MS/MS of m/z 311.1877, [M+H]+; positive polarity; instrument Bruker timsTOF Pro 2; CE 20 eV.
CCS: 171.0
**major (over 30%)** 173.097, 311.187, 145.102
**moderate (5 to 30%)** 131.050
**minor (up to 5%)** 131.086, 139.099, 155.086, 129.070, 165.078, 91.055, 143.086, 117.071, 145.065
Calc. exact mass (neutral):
310.1794
Which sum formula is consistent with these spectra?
C18H22N4O
Groups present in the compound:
amide, benzene ring, pyrrolidine
Q: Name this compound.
3-{1-[1-(2-phenylethyl)cyclopropanecarbonyl]pyrrolidin-3-yl}-4H-1,2,4-triazole
Any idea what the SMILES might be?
O=C(N1CCC(c2nnc[nH]2)C1)C1(CCc2ccccc2)CC1
